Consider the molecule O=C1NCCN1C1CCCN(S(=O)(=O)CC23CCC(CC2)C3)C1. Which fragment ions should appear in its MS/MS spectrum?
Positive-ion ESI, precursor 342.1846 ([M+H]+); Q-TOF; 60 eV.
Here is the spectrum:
67.054 233 C5H7+
77.039 66 C6H5+
79.054 246 C6H7+
81.071 577 C6H9+
82.065 122 C5H8N+
84.081 301 C5H10N+
91.054 76 C7H7+
94.078 39 C7H10+
107.086 142 C8H11+
109.102 999 C8H13+
112.022 45 C5H6NS+
123.092 32 C7H11N2+
151.086 65 C8H11N2O+
164.083 140
170.130 44 C8H16N3O+
192.175 43
Ion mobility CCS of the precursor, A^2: 180.1
